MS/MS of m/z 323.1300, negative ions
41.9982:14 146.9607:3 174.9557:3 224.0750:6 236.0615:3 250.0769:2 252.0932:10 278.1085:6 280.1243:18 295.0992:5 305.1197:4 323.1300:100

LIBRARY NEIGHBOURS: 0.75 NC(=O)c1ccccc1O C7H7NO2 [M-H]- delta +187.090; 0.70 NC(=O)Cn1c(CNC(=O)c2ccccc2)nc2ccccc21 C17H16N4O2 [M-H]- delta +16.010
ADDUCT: [M-H]-
NEUTRAL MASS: 324.1386
CANDIDATE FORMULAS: C13H17F5N4 (-0.2 ppm), C14H26Cl2N2O2 (+0.4 ppm), C13H26ClN2O3P (+1.0 ppm), C12H21F5O4 (+3.9 ppm), C18H17FN4O (-4.2 ppm); 23 CHNOPSFCl formulas within 5 ppm
FORMULA: C18H17FN4O
FRAGMENTS: 305.1197 C18H14FN4-; 295.0992 C16H12FN4O-; 280.1243 C17H15FN3-; 278.1085 C17H13FN3-; 252.0932 C15H11FN3-; 224.0750 C14H9FN2-; 41.9982 CNO-
NEUTRAL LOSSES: H2O (water) to 305.1197, C2H4 (ethylene) to 295.0992, CHNO (isocyanic acid) to 280.1243, CH3NO (formamide (or NH3 + CO)) to 278.1085
SMILES: c1(C2CCCN2)ccc(-c2nc3c(C(N)=O)cccc3[nH]2)c(F)c1
INSTRUMENT: Orbitrap ID-X
COLLISION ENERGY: merged NCE 20/45/60
